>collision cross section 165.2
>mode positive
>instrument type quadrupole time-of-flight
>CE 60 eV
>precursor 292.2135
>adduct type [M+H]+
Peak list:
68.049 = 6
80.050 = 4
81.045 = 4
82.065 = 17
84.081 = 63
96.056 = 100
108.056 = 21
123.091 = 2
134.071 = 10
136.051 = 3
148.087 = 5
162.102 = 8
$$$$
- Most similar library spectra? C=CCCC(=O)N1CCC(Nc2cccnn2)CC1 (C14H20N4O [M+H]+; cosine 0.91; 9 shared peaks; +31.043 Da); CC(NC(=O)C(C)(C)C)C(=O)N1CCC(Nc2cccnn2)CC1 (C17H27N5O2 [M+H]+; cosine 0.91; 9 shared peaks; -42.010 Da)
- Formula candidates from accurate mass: C15H25N5O (+1.1 ppm), C13H30N3O2P (-4.6 ppm), C14H29NO5 (+5.7 ppm); 6 CHNOPSFCl formulas within 10 ppm
- Write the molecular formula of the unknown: C15H25N5O
- Groups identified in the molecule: amide; secondary amine; piperidine
- Top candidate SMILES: CC(C)(C)NCC(=O)N1CCC(Nc2cccnn2)CC1
